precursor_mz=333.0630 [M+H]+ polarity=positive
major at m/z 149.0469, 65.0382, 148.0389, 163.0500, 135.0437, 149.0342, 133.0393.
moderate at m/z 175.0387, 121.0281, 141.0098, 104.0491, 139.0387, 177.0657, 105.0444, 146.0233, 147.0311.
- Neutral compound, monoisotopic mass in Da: 332.0564
- What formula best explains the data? C16H13ClN2O4
- MS2 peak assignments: 163.0500 C8H7N2O2+, 149.0342 C7H5N2O2+, 148.0389 C8H6NO2+, 141.0098 C7H6ClO+, 135.0437 C8H7O2+, 133.0393 C7H5N2O+, 121.0281 C7H5O2+, 65.0382 C5H5+
- Functional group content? amide; benzene ring; aryl chloride
- Annotated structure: O=C(COc1cccc(Cl)c1)NN=Cc1ccc2c(c1)OCO2
- Instrument: Orbitrap ID-X
- Energy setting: NCE 60
